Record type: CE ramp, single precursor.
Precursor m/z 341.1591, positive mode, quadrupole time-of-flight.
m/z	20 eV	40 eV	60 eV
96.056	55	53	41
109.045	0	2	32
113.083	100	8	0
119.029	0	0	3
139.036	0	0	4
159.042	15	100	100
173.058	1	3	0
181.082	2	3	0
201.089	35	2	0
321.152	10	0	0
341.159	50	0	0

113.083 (C4H9N4+) rules the low-energy spectrum, and 159.042 (C8H6F3+) rules the high-energy one.
Adduct: [M+H]+
Fragments: 321.152 C16H19F2N4O+; 201.089 C11H12F3+; 159.042 C8H6F3+; 113.083 C4H9N4+; 109.045 C7H6F+; 96.056 C4H6N3+
Formula: C16H19F3N4O
Smiles: CCC(Cc1ccc(C(F)(F)F)cc1)C(=O)NC(C)c1nc[nH]n1
